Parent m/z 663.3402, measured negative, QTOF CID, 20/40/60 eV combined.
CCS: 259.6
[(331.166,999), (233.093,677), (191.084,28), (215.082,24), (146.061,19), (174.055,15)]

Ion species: [2M-H]-. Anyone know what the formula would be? C18H24N2O4. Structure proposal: CC(NC(=O)CC1(O)CCCCC1)c1ccc2c(c1)NC(=O)CO2.
